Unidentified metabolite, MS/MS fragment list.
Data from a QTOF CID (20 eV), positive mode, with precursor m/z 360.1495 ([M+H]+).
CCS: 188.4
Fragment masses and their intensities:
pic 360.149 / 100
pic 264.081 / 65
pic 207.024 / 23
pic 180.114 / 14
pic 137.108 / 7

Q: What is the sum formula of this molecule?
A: C17H21N5O2S
Q: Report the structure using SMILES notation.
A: Cn1cnc2sc(C(=O)NCCCn3nc(C)cc3C)c(C)c2c1=O
Q: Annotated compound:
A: N-[3-(3,5-dimethyl-1H-pyrazol-1-yl)propyl]-3,5-dimethyl-4-oxo-3H,4H-thieno[2,3-d]pyrimidine-6-carboxamide
